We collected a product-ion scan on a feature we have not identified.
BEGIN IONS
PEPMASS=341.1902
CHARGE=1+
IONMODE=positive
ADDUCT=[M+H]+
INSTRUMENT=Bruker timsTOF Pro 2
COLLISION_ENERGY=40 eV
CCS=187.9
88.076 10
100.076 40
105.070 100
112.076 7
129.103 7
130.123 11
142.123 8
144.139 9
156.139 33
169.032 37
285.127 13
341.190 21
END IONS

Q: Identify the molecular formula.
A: C17H28N2O3S
Q: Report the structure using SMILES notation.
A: Cc1ccc(S(=O)(=O)NCC2CN(CC(C)C)CCO2)cc1C
